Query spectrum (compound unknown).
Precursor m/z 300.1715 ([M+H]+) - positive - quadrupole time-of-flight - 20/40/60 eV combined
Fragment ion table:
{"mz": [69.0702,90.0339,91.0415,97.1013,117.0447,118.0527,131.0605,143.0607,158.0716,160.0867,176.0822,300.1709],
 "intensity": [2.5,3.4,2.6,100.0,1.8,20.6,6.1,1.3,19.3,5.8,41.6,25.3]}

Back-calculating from [M+H]+, 300.1715 - 1.0073 yields a neutral mass of 299.1642 Da.
Exam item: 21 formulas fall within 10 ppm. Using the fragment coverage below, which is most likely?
C15H26NO3P -2.7 ppm, 100%
C17H21N3O2 +2.8 ppm, 100%
C16H26ClNO2 -3.3 ppm, 96%
Equal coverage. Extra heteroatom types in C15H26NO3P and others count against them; C17H21N3O2 stands (+2.8 ppm, RDBE 9).
Working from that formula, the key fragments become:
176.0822 C9H10N3O+, loss of C8H12O
158.0716 C9H8N3+, loss of C8H14O2
131.0605 C8H7N2+, loss of C9H15NO2
118.0527 C7H6N2+, loss of C10H16NO2
97.1013 C7H13+, loss of C10H9N3O2
Each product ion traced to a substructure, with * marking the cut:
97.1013 *C1(CC)CCCC1
The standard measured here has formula C17H21N3O2 and structure C1CCC(CC)(c2nc(-c3ccccc3NC(C)=O)no2)C1.
